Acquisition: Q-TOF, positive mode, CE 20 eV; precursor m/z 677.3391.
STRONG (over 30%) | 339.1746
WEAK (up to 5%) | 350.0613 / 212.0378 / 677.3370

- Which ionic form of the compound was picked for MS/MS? [2M+H]+
- Which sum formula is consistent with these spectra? C17H26N2O3S
- Translate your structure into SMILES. Cc1cc(C)c(S(N)(=O)=O)cc1C(=O)N(CCC(C)C)C1CC1
- Name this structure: N-cyclopropyl-2,4-dimethyl-N-(3-methylbutyl)-5-sulfamoylbenzamide
